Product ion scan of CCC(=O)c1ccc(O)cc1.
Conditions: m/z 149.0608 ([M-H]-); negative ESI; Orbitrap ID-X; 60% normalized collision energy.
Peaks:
41.0029 | 3 C2HO-; 82.0056 | 4; 92.0264 | 100 C6H4O-; 93.0342 | 21 C6H5O-; 95.0135 | 17; 108.0213 | 22
